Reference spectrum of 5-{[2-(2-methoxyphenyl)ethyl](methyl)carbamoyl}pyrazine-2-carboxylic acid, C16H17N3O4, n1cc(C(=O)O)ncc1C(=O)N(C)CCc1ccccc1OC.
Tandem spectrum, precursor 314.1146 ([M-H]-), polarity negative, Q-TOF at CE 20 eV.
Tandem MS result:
79.030|0.042 <C4H3N2->, 93.046|0.119 <C5H5N2->, 119.051|0.513 <C8H7O->, 123.057|0.102, 136.052|0.375 <C6H6N3O->, 150.067|1.000 <C7H8N3O->, 150.093|0.132 <C9H12NO->, 183.093|0.054,
199.087|0.048, 213.103|0.037, 240.114|0.127 <C14H14N3O->, 242.130|0.046 <C14H16N3O->, 243.115|0.051, 270.125|0.326 <C15H16N3O2->, 314.115|0.556 <C16H16N3O4->
CCS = 171.9
